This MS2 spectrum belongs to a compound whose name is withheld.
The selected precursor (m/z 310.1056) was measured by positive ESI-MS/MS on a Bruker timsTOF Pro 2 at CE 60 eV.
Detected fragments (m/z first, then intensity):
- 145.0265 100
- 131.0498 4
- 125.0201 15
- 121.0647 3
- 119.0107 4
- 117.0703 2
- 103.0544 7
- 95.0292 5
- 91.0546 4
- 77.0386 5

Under [M+H]+, neutral M equals 310.1056 - 1.0073 = 309.0983 Da.
formula_candidates=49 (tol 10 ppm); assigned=C16H14F3NO2; error=+2.1 ppm; rdbe=9
My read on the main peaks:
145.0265 C7H4F3+, loss of C9H11NO2
125.0201 C7H3F2+, loss of C9H12FNO2
103.0544 C8H7+, loss of C8H8F3NO2
95.0292 C6H4F+, loss of C10H11F2NO2
91.0546 C7H7+, loss of C9H8F3NO2; benzyl/tropylium
77.0386 C6H5+, loss of C10H10F3NO2; phenyl
Fragment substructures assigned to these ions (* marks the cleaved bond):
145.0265 *Cc1c(F)cc(F)cc1F
103.0544 *Cc1cc(*)ccc1C
91.0546 *c1ccc(C)c(*)c1
ID: Cc1ccc(C(=O)NCc2c(F)cc(F)cc2F)cc1CO  FORMULA: C16H14F3NO2
